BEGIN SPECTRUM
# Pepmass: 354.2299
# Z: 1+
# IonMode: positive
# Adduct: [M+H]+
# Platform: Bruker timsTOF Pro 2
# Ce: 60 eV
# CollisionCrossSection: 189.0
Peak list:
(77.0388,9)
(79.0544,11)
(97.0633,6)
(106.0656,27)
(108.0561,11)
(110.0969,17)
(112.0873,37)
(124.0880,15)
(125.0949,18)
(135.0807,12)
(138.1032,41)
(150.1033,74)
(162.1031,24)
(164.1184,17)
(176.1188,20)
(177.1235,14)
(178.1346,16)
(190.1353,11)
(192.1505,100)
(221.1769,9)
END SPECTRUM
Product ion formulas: 192.1505 C11H18N3+; 176.1188 C10H14N3+; 162.1031 C9H12N3+; 150.1033 C8H12N3+; 138.1032 C7H12N3+; 112.0873 C5H10N3+; 110.0969 C7H12N+; 106.0656 C7H8N+
Which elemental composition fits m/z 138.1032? C7H12N3+
Neutral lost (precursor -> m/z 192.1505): C9H10N2O
Elemental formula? C20H27N5O
Anyone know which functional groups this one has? amide; pyrrolidine
Structure, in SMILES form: CC(C)c1n[nH]c(C2CN(C(=O)c3[nH]ccc3C3CC3)CC2C2CC2)n1
